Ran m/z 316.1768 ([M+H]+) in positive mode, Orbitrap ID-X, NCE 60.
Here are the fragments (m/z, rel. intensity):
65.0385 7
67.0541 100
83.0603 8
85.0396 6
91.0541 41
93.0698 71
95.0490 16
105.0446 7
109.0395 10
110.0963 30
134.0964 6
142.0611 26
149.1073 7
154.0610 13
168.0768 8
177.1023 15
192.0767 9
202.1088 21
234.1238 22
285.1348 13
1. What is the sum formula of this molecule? C16H21N5O2
2. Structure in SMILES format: Cc1cnn(C2CC3CCC(C2)N3c2cc(=O)n(C)c(=O)[nH]2)c1
